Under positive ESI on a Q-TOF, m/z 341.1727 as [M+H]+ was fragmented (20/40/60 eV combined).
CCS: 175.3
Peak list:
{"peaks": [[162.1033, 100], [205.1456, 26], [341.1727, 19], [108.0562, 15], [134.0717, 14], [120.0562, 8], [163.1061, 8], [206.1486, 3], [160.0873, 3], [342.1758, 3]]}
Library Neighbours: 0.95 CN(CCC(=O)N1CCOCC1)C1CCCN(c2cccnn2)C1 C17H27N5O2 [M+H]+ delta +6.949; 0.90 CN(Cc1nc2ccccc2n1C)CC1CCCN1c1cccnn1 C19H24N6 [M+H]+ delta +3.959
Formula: C17H20N6O2
Smiles: c1ccnnc1N1CCCC(N(C)Cc2nc(-c3ccoc3)no2)C1
